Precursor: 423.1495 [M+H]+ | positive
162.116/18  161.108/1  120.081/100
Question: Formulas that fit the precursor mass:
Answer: C22H22N4O3S (+2.3 ppm), C17H29Cl2N4O2P (+4.0 ppm), C16H30ClF3N2OS2 (-4.3 ppm); 205 CHNOPSFCl formulas within 10 ppm
Question: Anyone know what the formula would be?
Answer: C22H22N4O3S
Question: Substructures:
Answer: amide; aniline nitrogen; sulfonamide; benzene ring; pyridine; piperazine
Question: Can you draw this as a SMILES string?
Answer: O=C(Nc1ccc(S(=O)(=O)N2CCN(c3ccccc3)CC2)cc1)c1ccncc1
Question: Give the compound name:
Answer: N-{4-[(4-phenylpiperazin-1-yl)sulfonyl]phenyl}pyridine-4-carboxamide
Question: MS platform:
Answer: Bruker timsTOF Pro 2
Question: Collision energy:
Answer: 40 eV
Question: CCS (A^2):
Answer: 208.0
